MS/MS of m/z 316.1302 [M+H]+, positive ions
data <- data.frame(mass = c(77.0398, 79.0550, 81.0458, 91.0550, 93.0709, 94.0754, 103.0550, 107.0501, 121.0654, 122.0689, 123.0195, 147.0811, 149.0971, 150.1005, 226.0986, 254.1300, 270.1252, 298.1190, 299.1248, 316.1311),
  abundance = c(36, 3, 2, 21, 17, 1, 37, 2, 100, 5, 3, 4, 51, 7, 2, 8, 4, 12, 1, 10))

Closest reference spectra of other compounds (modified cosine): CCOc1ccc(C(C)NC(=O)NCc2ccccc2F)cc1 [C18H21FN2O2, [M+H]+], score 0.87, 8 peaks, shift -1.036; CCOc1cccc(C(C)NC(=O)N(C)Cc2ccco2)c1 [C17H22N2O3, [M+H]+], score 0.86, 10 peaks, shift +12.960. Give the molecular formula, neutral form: C16H17N3O4. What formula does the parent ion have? C16H18N3O4+. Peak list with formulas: 149.0971 C10H13O+; 121.0654 C8H9O+; 103.0550 C8H7+. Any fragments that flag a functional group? 91.0550 = benzyl/tropylium; 77.0398 = phenyl. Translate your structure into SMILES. c1ccc(CCNC(=O)c2cnc(C(=O)O)cn2)cc1OCC. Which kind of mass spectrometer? Bruker timsTOF Pro 2. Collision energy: stepped 20/40/60 eV. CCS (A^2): 175.1.
